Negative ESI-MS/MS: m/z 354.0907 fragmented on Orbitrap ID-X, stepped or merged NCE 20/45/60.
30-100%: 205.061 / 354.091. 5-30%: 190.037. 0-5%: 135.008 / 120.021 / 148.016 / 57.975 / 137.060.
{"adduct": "[M-H]-", "neutral_mass": "355.0991", "formula": "C18H17N3O3S", "name": "2,6-dimethoxy-N-[5-(2-methylphenyl)-1,3,4-thiadiazol-2-yl]benzamide", "smiles": "c1cccc(-c2nnc(NC(=O)c3c(OC)cccc3OC)s2)c1C"}
